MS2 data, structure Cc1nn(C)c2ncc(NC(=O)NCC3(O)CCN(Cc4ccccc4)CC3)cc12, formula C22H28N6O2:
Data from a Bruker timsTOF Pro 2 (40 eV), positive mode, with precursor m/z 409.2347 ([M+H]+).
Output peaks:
    82.066(0.04) "C5H8N+"
    84.081(0.07) "C5H10N+"
    91.055(1.00) "C7H7+"
    94.066(0.03) "C6H8N+"
    95.074(0.02) "C6H9N+"
    96.081(0.08) "C6H10N+"
    120.082(0.13) "C8H10N+"
    163.099(0.05) "C8H11N4+"
    172.113(0.02) "C12H14N+"
    186.129(0.47) "C13H16N+"
    189.078(0.57) "C9H9N4O+"
    203.155(0.07) "C13H19N2+"
    204.140(0.02) "C13H18NO+"
    221.166(0.02) "C13H21N2O+"
    229.134(0.20) "C14H17N2O+"
    253.146(0.05)
    272.152(0.33) "C14H18N5O+"
    279.125(0.05)
    391.225(0.12) "C22H27N6O+"
